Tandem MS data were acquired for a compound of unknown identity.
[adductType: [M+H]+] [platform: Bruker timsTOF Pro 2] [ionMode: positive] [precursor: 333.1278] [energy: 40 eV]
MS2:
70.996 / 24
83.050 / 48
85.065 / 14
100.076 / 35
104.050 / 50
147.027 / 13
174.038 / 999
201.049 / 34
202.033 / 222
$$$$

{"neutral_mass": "332.1195", "precursor_ion": "C17H21N2O3S+", "fragments": "202.033 C11H8NOS+, 174.038 C10H8NS+, 104.050 C7H6N+", "formula": "C17H20N2O3S", "rdbe": "9", "groups": "amide, methoxy, benzene ring, thiazole", "smiles": "COC1CCOCC1NC(=O)Cc1csc(-c2ccccc2)n1"}
